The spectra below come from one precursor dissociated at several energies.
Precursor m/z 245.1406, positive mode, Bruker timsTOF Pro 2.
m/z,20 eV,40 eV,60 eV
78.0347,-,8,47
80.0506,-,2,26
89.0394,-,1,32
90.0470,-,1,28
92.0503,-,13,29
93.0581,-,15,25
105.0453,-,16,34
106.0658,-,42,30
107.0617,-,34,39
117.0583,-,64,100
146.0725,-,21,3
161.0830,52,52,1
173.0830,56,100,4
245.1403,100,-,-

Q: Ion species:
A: [M+H]+
Q: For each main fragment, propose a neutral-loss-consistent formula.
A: 173.0830 C9H9N4+; 161.0830 C8H9N4+; 146.0725 C8H8N3+; 107.0617 C6H7N2+; 105.0453 C6H5N2+; 80.0506 C5H6N+; 78.0347 C5H4N+
Q: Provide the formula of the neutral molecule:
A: C13H16N4O
Q: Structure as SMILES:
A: c1[nH]nc(-c2ccccn2)c1NC1CCOCC1
Q: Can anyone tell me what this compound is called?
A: N-(oxan-4-yl)-3-(pyridin-2-yl)-1H-pyrazol-4-amine
